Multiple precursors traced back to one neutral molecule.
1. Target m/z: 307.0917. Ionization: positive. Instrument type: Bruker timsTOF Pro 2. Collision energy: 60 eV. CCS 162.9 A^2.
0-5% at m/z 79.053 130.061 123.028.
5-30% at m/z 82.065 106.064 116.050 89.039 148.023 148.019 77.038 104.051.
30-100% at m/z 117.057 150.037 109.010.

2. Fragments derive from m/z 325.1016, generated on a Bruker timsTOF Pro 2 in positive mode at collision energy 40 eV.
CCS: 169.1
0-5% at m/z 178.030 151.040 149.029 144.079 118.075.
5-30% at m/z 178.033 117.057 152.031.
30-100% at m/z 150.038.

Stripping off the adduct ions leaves 324.0950 from 307.0917 as [M+H-H2O]+, 324.0943 from 325.1016 as [M+H]+.
Formula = C15H17FN2O3S
Fragments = from the [M+H-H2O]+ precursor, 150.037 C8H8NS+; 117.057 C8H7N+; 109.010 C6H5S+; 106.064 C7H8N+; 82.065 C5H8N+
Smiles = O=C1CSc2ccccc2N1CC(=O)N1CC(F)CC1CO
